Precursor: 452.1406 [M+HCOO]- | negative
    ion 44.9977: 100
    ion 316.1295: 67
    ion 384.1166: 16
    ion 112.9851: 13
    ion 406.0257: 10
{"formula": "C18H22FN5O3S", "precursor_ion": "C19H23FN5O5S-", "instrument": "Orbitrap ID-X", "collision_energy": "NCE 20%"}
